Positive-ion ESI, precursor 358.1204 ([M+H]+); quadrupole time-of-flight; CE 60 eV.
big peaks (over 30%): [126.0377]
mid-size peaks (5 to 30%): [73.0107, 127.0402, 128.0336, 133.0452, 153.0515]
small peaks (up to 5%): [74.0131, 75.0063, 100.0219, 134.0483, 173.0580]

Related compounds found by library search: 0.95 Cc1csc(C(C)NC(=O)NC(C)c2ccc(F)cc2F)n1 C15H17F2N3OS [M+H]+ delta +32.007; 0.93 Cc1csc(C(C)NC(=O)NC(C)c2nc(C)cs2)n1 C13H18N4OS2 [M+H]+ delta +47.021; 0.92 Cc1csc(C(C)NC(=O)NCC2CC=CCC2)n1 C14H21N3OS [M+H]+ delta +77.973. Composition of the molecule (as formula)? C16H18F3N3OS. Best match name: 3-[1-(4-methyl-1,3-thiazol-2-yl)ethyl]-1-{[2-(2,2,2-trifluoroethyl)phenyl]methyl}urea. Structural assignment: Cc1csc(C(C)NC(=O)NCc2ccccc2CC(F)(F)F)n1.
